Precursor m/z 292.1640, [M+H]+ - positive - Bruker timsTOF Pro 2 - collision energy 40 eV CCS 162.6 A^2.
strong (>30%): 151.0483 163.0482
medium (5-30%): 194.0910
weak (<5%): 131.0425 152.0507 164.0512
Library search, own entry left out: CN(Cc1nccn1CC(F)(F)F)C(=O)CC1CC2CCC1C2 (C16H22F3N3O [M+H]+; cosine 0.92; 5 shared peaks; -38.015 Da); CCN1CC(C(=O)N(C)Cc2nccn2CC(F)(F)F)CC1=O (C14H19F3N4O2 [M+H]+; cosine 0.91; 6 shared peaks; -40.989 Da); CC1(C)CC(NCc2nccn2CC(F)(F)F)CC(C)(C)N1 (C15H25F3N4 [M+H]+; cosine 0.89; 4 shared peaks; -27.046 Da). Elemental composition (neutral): C13H20F3N3O. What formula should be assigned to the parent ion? C13H21F3N3O+. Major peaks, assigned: 194.0910 C7H11F3N3+, 163.0482 C6H6F3N2+, 151.0483 C5H6F3N2+. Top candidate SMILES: n1(CC(F)(F)F)ccnc1CN(C)C(=O)CC(C)(C)C.
